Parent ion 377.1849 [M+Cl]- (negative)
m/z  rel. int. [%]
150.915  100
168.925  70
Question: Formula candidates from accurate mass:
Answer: C17H30N2O5 (+0.1 ppm), C23H28F2 (-1.2 ppm), C10H30N8O3S (-1.9 ppm), C20H35ClS (+2.0 ppm), C11H31N6O4P (+3.1 ppm); 15 CHNOPSFCl formulas within 5 ppm
Question: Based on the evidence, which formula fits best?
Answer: C17H30N2O5
Question: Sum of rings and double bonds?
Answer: 4
Question: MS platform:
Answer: Orbitrap ID-X
Question: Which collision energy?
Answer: NCE 60
